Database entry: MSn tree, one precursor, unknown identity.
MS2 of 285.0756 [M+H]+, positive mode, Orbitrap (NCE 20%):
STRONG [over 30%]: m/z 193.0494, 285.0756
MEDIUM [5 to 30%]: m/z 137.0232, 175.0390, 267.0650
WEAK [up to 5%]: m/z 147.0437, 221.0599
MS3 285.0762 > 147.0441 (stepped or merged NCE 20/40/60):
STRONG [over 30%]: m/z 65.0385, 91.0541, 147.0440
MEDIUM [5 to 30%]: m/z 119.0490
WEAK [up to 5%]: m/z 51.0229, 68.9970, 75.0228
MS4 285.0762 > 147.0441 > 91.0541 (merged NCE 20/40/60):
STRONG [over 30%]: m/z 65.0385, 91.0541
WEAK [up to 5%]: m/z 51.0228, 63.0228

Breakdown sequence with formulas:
C16H13O5+ -(C7H6O3)-> C9H7O2+ -(C2O2)-> C7H7+
Formula: C16H12O5
Np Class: Shikimates and Phenylpropanoids; Flavonoids
Name: Sappanone a
Smiles: c1cc(O)cc2c1C(=O)C(=Cc1ccc(O)c(O)c1)CO2
Main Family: Fabaceae
